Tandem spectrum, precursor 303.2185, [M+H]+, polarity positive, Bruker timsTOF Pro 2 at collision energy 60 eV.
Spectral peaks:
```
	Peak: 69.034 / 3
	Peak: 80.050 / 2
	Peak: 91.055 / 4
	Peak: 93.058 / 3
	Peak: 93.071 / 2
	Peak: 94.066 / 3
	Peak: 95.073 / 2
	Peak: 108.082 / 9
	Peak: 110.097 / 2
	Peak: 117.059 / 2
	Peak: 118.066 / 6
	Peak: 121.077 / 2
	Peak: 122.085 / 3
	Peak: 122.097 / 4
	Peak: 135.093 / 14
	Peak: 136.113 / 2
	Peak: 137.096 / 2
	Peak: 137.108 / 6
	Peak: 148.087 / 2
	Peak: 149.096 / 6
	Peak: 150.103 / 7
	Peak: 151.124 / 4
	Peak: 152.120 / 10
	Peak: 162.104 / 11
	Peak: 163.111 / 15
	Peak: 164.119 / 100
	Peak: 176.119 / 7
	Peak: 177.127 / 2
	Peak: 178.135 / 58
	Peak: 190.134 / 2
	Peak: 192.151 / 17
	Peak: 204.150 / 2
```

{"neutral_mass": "302.2107", "precursor_ion": "C17H27N4O+", "fragments": "192.151 C11H18N3+; 178.135 C10H16N3+; 164.119 C9H14N3+", "formula": "C17H26N4O", "rdbe": "7", "groups": "amide; aniline nitrogen; pyrimidine", "smiles": "CCc1cc(CC)nc(N2CCCN(C(=O)C3CC3)CC2)n1"}
